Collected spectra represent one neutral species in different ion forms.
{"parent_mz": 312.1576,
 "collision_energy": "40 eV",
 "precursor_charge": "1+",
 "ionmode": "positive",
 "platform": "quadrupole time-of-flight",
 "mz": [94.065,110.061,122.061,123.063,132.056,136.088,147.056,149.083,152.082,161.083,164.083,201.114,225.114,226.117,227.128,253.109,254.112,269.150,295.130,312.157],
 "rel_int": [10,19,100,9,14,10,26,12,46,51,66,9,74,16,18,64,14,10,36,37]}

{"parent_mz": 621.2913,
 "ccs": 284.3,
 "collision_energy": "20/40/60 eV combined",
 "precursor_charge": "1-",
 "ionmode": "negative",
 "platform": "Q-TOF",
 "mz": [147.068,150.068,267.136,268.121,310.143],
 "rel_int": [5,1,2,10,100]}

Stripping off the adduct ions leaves 311.1503 from 312.1576 as [M+H]+; 311.1493 from 621.2913 as [2M-H]-.
1. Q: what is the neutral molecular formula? C15H17N7O
2. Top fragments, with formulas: from the [M+H]+ precursor, 295.130 C15H15N6O+; 253.109 C14H13N4O+; 164.083 C8H10N3O+; 161.083 C8H9N4+; 152.082 C7H10N3O+
3. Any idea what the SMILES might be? CCc1nc(C#N)cc(N2CCC(c3cc(O)nc(N)n3)C2)n1
